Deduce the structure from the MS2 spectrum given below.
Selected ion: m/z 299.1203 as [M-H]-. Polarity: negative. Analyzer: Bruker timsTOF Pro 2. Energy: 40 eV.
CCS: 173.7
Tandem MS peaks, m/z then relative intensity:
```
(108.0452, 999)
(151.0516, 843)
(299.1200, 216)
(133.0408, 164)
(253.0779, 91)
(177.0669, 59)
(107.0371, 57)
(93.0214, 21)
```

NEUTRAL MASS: 300.1274
PRECURSOR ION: C17H16FN2O2-
FRAGMENTS: 151.0516 C7H7N2O2-; 133.0408 C7H5N2O-; 108.0452 C6H6NO-
FORMULA: C17H17FN2O2
RDBE: 10
GROUPS: amide, benzene ring, pyridine, aryl fluoride
SMILES: Cc1cc(=O)c(C(=O)NC2CCCc3cc(F)ccc32)c[nH]1
